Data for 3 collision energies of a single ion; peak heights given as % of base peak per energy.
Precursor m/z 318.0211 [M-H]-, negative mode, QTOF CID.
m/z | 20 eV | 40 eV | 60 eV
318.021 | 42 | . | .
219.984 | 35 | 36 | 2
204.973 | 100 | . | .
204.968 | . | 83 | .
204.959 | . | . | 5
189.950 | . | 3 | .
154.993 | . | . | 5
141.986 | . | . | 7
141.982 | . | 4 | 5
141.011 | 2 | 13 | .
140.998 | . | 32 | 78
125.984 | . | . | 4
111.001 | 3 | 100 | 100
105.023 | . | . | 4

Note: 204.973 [C7H6ClO3S-] is the top peak at low CE, replaced by 111.001 [C6H4Cl-] once the energy is high.
Fragments	219.984 C7H7ClNO3S-; 204.973 C7H6ClO3S-; 141.011 C7H6ClO-; 111.001 C6H4Cl-
Formula	C12H14ClNO5S
Name	2-(3-chloro-4-methoxybenzenesulfonamido)pent-4-enoic acid
Smiles	C=CCC(NS(=O)(=O)c1ccc(OC)c(Cl)c1)C(=O)O
